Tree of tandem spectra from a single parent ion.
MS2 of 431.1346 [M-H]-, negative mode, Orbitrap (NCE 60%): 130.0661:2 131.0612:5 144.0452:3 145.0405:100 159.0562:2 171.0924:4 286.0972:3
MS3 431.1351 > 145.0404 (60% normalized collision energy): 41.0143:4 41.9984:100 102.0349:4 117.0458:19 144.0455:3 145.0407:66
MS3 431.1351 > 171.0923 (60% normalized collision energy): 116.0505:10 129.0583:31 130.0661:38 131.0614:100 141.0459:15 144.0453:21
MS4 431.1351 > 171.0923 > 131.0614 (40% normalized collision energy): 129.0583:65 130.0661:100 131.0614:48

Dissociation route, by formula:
C23H19N4O5- -(C15H14N2O4)-> C8H5N2O-
C23H19N4O5- -(C12H8N2O5)-> C11H11N2- -(C3H4)-> C8H7N2-
FORMULA: C23H20N4O5
CLASS: Amino acids, peptides, and analogues
NP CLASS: Alkaloids / Anthranilic acid alkaloids / Quinazoline alkaloids
NAME: Tryptoquivaline G
SMILES: CC1(C)C(=O)N2c3ccccc3C3(CC(n4cnc5ccccc5c4=O)C(=O)O3)C2N1O
